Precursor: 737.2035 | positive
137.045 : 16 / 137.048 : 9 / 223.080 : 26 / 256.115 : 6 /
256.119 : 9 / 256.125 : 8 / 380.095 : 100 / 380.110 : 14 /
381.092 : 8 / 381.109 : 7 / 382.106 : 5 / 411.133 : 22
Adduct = [2M+Na]+
Formula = C16H23NO4S2
Precursor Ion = C32H46N2NaO8S4+
Groups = sulfone; sulfonamide; benzene ring
Smiles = N(C1CCS(=O)(=O)C1)S(=O)(=O)c1ccc(C2CCCCC2)cc1
Name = 4-cyclohexyl-N-(1,1-dioxo-1lambda6-thiolan-3-yl)benzene-1-sulfonamide
Instrument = Bruker timsTOF Pro 2
Collision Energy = 60 eV
Ccs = 282.9
